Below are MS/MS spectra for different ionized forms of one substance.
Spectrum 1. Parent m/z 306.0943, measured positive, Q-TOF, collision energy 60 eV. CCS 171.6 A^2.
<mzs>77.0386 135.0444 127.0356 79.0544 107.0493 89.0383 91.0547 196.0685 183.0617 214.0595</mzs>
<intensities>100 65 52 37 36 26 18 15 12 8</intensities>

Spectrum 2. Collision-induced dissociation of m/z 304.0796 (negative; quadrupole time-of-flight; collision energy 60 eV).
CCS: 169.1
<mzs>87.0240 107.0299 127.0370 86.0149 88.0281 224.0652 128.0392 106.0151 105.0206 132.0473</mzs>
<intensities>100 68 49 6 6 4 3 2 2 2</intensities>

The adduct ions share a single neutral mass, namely 305.0870 from 306.0943 as [M+H]+; 305.0869 from 304.0796 as [M-H]-.
formula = C16H13F2NO3
fragments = from the [M+H]+ precursor, 135.0444 C8H7O2+, 127.0356 C7H5F2+, 107.0493 C7H7O+, 79.0544 C6H7+, 77.0386 C6H5+
smiles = O=C(Cc1ccc(F)c(F)c1)NCc1cccc(C(=O)O)c1
